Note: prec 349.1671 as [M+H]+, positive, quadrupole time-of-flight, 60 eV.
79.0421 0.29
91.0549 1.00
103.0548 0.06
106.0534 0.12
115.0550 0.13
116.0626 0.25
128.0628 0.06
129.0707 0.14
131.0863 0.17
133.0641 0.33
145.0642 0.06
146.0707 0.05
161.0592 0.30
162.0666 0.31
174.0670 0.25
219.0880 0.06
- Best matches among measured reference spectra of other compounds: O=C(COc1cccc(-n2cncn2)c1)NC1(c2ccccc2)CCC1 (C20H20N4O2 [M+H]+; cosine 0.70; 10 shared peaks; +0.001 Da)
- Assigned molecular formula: C20H20N4O2
- Formula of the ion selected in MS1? C20H21N4O2+
- Identify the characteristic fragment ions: 91.0549 = benzyl/tropylium
- Tentative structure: O=C(COc1cccc(-n2cncn2)c1)NC(c1ccccc1)C1CC1
